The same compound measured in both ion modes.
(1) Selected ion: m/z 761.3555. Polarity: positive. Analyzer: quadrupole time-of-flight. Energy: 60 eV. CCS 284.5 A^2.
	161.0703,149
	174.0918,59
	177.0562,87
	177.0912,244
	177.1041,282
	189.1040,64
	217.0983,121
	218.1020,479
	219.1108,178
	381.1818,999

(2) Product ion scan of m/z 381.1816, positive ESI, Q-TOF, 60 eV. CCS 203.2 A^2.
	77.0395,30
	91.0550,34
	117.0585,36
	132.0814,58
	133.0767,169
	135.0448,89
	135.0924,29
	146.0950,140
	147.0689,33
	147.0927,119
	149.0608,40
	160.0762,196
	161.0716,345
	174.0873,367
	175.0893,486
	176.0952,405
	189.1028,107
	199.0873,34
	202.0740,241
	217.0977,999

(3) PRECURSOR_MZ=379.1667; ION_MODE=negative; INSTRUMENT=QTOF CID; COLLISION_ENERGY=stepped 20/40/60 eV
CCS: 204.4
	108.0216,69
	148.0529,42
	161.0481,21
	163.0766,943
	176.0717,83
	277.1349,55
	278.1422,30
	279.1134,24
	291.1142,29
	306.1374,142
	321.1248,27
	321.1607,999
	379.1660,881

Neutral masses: 380.1741 from 761.3555 as [2M+H]+, 380.1743 from 381.1816 as [M+H]+, 380.1740 from 379.1667 as [M-H]-.
Formula	C22H24N2O4
Fragments	from the [2M+H]+ precursor, 381.1818 C22H25N2O4+; 219.1108 C12H15N2O2+; 177.1041 C10H13N2O+; 177.0912 C11H13O2+; 161.0703 C9H9N2O+
Smiles	CN1C(=O)CCc2cc(NC(=O)COc3cccc4c3OC(C)(C)C4)ccc21
